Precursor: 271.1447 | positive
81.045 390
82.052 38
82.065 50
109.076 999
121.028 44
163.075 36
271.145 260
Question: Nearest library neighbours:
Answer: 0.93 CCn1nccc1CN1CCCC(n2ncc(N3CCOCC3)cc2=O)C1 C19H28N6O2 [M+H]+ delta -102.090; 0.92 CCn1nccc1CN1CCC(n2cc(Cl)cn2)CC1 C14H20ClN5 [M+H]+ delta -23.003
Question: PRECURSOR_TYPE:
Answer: [M+H]+
Question: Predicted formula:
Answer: C16H18N2O2
Question: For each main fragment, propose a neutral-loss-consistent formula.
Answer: 163.075 C10H11O2+, 121.028 C7H5O2+, 109.076 C6H9N2+, 82.052 C4H6N2+, 81.045 C4H5N2+
Question: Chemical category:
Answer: Organic oxygen compounds > Organooxygen compounds > Carbonyl compounds
Question: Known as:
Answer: ciproxifan
Question: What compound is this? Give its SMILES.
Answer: O=C(c1ccc(OCCCc2cnc[nH]2)cc1)C1CC1
Question: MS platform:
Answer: Orbitrap ID-X
Question: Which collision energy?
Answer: stepped or merged NCE 20/30/60
